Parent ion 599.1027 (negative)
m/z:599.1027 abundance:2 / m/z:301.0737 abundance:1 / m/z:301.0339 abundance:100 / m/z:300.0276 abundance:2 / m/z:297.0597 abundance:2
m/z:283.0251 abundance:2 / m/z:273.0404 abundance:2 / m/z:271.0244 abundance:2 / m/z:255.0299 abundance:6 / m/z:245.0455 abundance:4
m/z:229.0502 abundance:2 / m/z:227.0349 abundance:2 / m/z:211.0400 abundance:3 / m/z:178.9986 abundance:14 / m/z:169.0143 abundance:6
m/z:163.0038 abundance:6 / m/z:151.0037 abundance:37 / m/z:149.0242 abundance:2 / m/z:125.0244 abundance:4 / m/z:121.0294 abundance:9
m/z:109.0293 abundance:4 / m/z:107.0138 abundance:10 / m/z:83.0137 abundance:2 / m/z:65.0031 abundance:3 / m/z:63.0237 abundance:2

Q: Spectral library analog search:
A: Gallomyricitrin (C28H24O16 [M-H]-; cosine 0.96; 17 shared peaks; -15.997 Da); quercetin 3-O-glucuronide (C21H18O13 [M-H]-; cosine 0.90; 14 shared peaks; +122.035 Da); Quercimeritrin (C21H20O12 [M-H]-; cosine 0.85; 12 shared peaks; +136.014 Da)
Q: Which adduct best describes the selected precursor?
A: [M-H]-
Q: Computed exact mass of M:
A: 600.1115
Q: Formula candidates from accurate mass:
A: C30H26F2O7S2 (+2.0 ppm), C28H24O15 (-2.6 ppm), C21H29ClF3N6O3PS2 (-3.5 ppm), C38H23ClF2OS (-4.4 ppm), C21H26ClN8O7PS (+4.7 ppm); 523 CHNOPSFCl formulas within 5 ppm
Q: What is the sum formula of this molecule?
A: C28H24O15
Q: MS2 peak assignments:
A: 301.0339 C15H9O7-; 255.0299 C14H7O5-; 178.9986 C8H3O5-; 169.0143 C7H5O5-; 163.0038 C8H3O4-; 151.0037 C7H3O4-; 121.0294 C7H5O2-; 107.0138 C6H3O2-
Q: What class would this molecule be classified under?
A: Flavonoids / Flavonoid glycosides
Q: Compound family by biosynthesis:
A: Shikimates and Phenylpropanoids / Flavonoids
Q: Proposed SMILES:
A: CC1OC(Oc2c(-c3ccc(O)c(O)c3)oc3cc(O)cc(O)c3c2=O)C(OC(=O)c2cc(O)c(O)c(O)c2)C(O)C1O
Q: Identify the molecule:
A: 2''-O-Galloylquercitrin
Q: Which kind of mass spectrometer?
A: Orbitrap ID-X
Q: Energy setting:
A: NCE 20/30/60 merged
